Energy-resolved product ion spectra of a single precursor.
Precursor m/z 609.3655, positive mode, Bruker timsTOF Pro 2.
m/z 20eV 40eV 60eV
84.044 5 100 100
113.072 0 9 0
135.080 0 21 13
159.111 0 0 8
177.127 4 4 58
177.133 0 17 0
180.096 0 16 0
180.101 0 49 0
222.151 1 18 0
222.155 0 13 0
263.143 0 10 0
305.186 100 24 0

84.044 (C4H6NO+) becomes the base peak at high energy, while 305.186 (C17H25N2O3+) holds that role at low energy.
Adduct: [2M+H]+
Fragments: 305.186 C17H25N2O3+; 180.101 C10H14NO2+; 177.127 C12H17O+; 135.080 C9H11O+; 84.044 C4H6NO+
Formula: C17H24N2O3
Smiles: Cc1ccc(C(C)C)c(OC(C)C(=O)NC2CNC(=O)C2)c1
